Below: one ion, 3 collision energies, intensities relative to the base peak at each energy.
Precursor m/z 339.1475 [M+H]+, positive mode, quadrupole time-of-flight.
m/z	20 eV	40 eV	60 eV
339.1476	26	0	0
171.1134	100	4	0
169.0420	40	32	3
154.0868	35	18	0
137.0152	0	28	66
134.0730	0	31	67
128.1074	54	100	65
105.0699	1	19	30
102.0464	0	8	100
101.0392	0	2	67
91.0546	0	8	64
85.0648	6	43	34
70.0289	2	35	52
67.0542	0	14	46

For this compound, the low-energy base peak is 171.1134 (C8H15N2O2+) and the high-energy base peak is 102.0464 (C8H6+).
Fragments: 171.1134 C8H15N2O2+, 169.0420 C9H10ClO+, 154.0868 C8H12NO2+, 137.0152 C8H6Cl+, 128.1074 C7H14NO+, 105.0699 C8H9+, 102.0464 C8H6+, 101.0392 C8H5+
Formula: C17H23ClN2O3
Smiles: COCC(NC(=O)N1CCOC2CCCC21)c1ccc(Cl)cc1
